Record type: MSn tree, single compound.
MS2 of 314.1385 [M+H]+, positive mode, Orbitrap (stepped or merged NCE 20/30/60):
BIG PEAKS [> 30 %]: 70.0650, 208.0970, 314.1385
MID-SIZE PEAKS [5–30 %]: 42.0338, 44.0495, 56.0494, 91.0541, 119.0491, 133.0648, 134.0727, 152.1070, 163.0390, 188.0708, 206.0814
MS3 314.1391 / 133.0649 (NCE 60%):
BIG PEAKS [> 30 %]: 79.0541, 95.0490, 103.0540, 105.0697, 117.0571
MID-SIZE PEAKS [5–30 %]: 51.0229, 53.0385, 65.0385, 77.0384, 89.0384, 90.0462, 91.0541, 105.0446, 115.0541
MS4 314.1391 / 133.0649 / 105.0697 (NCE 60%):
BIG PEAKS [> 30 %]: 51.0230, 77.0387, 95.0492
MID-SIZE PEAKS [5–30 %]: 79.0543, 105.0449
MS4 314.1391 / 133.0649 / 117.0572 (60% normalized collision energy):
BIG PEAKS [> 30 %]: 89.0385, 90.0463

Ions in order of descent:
C18H20NO4+, minus C9H11NO3 gives C9H9O+, minus CO gives C8H9+
Question: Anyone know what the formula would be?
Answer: C18H19NO4
Question: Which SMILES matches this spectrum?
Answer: O=C(O)c1cccc(OCCN2CCOc3ccccc3C2)c1
